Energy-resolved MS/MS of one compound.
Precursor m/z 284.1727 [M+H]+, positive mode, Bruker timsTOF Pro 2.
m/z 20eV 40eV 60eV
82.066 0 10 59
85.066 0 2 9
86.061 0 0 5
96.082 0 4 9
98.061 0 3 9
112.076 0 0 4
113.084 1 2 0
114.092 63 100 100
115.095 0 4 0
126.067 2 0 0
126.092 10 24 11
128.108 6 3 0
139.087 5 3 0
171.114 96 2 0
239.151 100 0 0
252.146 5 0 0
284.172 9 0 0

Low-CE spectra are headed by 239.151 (C11H19N4O2+); high-CE spectra are headed by 114.092 (C6H12NO+).
Question: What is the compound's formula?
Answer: C12H21N5O3
Question: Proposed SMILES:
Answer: COCC1(C(N)=O)CCCN1Cc1nc(N(C)C)no1
